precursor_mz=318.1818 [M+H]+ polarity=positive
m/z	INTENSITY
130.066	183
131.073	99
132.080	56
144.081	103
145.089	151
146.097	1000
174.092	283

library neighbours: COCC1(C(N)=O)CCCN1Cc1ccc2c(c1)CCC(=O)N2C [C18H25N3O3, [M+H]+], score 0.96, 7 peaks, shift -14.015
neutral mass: 317.1739
formula: C17H23N3O3
fragments: 174.092 C11H12NO+, 146.097 C10H12N+, 130.066 C9H8N+
rdbe: 8
groups: amide; lactam; alcohol; tertiary amine; benzene ring; piperidine
smiles: CN1C(=O)CCc2cc(CN3CCCC(O)(C(N)=O)C3)ccc21
name: 3-hydroxy-1-[(1-methyl-2-oxo-1,2,3,4-tetrahydroquinolin-6-yl)methyl]piperidine-3-carboxamide
instrument: Bruker timsTOF Pro 2
collision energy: 60 eV
ccs: 179.6
